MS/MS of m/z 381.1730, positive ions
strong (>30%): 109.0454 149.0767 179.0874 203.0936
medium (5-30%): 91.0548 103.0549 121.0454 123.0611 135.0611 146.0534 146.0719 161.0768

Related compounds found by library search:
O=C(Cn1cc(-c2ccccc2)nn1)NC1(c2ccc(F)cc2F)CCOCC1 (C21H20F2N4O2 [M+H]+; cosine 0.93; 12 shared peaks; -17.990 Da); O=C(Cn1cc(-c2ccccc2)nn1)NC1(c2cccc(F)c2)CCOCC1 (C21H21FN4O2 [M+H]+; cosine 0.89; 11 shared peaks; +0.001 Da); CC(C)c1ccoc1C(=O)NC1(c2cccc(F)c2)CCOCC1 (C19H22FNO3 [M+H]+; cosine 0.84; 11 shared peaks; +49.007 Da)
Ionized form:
[M+H]+
Theoretical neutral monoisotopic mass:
380.1649
Formulas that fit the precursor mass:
C13H23ClF2N8O (+1.5 ppm), C21H21FN4O2 (+2.3 ppm), C11H22F2N10OS (-2.5 ppm), C18H25ClF4N2 (+3.9 ppm), C12H25ClN8O4 (-7.9 ppm); 94 CHNOPSFCl formulas within 10 ppm
From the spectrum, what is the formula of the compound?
C21H21FN4O2
Equivalents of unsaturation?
13
Which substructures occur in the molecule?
amide, benzene ring, aryl fluoride
Predicted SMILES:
O=C(Cn1cc(-c2ccccc2)nn1)NC1(c2ccc(F)cc2)CCOCC1
MS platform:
Bruker timsTOF Pro 2
Which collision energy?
stepped 20/40/60 eV
CCS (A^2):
196.9
